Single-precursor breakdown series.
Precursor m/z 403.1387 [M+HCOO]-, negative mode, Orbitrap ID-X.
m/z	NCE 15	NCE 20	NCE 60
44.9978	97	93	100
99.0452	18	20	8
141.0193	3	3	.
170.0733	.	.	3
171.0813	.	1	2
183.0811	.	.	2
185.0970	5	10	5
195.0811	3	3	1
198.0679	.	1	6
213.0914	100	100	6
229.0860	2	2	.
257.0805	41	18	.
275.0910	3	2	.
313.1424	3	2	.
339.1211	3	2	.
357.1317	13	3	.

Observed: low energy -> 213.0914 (C14H13O2-) base peak; high energy -> 44.9978 (CHO2-) base peak.
Fragments	357.1317 C20H21O6-, 257.0805 C15H13O4-, 213.0914 C14H13O2-, 185.0970 C13H13O-, 99.0452 C5H7O2-, 44.9978 CHO2-
Formula	C20H22O6
Smiles	C1(O)C(OC(=O)C(C)=CC)C(C)=C2C(=O)C=C(C)C2C2OC(=O)C(=C)C12
Name	Deoxypumilin
